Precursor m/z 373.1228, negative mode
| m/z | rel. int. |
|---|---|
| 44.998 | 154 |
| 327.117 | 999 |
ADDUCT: [M+HCOO]-
CANDIDATE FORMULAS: C18H20N2O2S (+0.1 ppm), C17H22ClFO3 (+1.4 ppm), C13H23F2O5P (-1.6 ppm), C15H24ClF3S (+2.0 ppm); 30 CHNOPSFCl formulas within 5 ppm
FORMULA: C18H20N2O2S
FRAGMENTS: 327.117 C18H19N2O2S-
SMILES: CN(C)C(=O)c1cc2c(s1)CCC(C(=O)Nc1ccccc1)C2
NAME: N2,N2-DIMETHYL-N5-PHENYL-4,5,6,7-TETRAHYDRO-1-BENZOTHIOPHENE-2,5-DICARBOXAMIDE
INSTRUMENT: Orbitrap ID-X
COLLISION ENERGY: NCE 15
